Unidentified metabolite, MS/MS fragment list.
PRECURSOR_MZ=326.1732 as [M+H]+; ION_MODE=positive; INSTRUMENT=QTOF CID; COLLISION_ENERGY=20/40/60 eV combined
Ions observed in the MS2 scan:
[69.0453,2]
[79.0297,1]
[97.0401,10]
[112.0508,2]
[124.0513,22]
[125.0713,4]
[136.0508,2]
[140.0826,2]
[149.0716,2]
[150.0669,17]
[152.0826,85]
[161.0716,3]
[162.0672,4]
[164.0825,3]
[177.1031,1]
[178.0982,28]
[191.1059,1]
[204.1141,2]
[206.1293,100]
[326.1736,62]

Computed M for [M+H]+: 326.1732 - 1.0073 = 325.1659
33 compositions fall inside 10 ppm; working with C16H19N7O (+2.5 ppm; RDBE 11).
Explained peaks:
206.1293 C11H16N3O+, loss of C5H4N4
178.0982 C9H12N3O+, loss of C7H8N4
152.0826 C7H10N3O+, loss of C9H10N4
150.0669 C7H8N3O+, loss of C9H12N4
125.0713 C6H9N2O+, loss of C10H11N5
124.0513 C5H6N3O+, loss of C11H14N4
97.0401 C4H5N2O+, loss of C12H15N5
Proposed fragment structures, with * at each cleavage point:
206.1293 *C1CCN(c2nccn(CC)c2=O)CC1
125.0713 *c1nccn(CC)c1=O
97.0401 *c1nccn(*)c1=O
Thus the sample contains 5-{[1-(4-ethyl-3-oxo-3,4-dihydropyrazin-2-yl)piperidin-4-yl]amino}pyrazine-2-carbonitrile (C16H19N7O), drawn as CCn1ccnc(N2CCC(Nc3cnc(C#N)cn3)CC2)c1=O.
